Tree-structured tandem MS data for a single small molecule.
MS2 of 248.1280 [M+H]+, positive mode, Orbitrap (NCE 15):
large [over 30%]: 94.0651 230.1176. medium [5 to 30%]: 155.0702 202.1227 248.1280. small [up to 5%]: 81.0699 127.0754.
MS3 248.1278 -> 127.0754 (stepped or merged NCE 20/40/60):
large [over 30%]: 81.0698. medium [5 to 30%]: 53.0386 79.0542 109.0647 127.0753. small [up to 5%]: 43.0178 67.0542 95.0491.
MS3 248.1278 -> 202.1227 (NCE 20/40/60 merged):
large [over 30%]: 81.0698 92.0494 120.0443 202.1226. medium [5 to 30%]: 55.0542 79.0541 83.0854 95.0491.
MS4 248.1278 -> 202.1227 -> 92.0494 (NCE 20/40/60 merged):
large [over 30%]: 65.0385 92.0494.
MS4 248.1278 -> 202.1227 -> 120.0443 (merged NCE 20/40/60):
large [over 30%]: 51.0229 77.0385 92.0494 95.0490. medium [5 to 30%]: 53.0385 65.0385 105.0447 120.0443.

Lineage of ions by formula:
C14H18NO3+ -(C7H7NO)-> C7H11O2+
C14H18NO3+ -(CH2O2)-> C13H16NO+ -(C7H10O)-> C6H6N+
C14H18NO3+ -(CH2O2)-> C13H16NO+ -(C6H10)-> C7H6NO+
{"formula": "C14H17NO3", "smiles": "O=C(O)C1CCCCC1C(=O)Nc1ccccc1"}
